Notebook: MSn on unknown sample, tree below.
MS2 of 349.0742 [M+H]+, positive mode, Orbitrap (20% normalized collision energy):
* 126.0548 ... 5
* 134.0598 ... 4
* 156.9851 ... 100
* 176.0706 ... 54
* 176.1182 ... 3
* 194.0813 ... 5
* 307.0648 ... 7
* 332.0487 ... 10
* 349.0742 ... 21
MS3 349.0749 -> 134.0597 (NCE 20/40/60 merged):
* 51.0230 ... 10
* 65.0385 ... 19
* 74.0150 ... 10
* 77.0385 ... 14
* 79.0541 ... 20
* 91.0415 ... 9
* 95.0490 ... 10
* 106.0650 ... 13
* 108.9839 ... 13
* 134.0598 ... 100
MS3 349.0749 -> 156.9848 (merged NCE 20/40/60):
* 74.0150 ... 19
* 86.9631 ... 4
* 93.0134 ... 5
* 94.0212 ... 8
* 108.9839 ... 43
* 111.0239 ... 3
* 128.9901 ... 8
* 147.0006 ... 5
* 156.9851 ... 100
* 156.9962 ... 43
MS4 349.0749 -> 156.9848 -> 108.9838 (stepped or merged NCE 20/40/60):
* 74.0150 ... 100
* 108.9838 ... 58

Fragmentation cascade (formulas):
C17H15ClFN2O3+ -(C9H7ClFNO2)-> C8H8NO+
C17H15ClFN2O3+ -(C10H12N2O2)-> C7H3ClFO+ -(CHFO)-> C6H2Cl+
- So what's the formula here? C17H14ClFN2O3
- Can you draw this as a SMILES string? Cc1noc(C)c1-c1ccc(CNC(=O)c2c(F)cccc2Cl)o1
